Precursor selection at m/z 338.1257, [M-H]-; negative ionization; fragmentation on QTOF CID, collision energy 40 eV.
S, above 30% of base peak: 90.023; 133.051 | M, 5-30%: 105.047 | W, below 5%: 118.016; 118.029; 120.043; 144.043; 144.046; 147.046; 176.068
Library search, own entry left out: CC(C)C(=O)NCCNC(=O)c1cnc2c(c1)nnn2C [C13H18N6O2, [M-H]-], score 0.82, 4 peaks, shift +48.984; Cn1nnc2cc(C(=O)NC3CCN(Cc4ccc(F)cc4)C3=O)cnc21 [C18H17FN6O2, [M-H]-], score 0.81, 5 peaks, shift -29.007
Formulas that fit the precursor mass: C9H18F5N5O3 (0.0 ppm), C17H17N5O3 (-0.5 ppm), C17H25NO2S2 (+0.9 ppm), C10H22F4N3O3P (-1.5 ppm), C12H23F2N5S2 (-9.8 ppm); 46 CHNOPSFCl formulas within 10 ppm
Composition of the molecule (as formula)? C17H17N5O3
Peak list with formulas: 133.051 C6H5N4-
Can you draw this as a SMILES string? C(NC(=O)c1cnc2c(c1)nnn2C)c1ccc2c(c1)OCCCO2
